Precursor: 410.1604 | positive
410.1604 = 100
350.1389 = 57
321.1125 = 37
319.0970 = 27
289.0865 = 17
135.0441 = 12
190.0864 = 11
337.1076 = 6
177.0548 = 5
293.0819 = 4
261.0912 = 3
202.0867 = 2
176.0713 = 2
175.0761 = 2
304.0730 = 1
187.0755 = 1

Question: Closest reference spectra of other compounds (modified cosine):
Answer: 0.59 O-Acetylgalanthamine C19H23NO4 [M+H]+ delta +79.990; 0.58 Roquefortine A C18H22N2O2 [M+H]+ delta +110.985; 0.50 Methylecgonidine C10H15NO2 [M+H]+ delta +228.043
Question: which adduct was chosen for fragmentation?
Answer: [M+H]+
Question: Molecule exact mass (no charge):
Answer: 409.1525
Question: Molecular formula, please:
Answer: C23H23NO6
Question: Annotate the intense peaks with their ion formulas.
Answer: 350.1389 C21H20NO4+; 321.1125 C20H17O4+; 319.0970 C20H15O4+
Question: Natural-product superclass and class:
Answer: Alkaloids / Tyrosine alkaloids
Question: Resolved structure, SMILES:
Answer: CC(=O)OC1Cc2cc3c(cc2C2N(C)Cc4c(ccc5c4OCO5)C12C)OCO3
Question: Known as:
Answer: Acetylcorynoline
Question: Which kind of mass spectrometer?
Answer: Orbitrap ID-X
Question: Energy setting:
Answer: NCE 20%
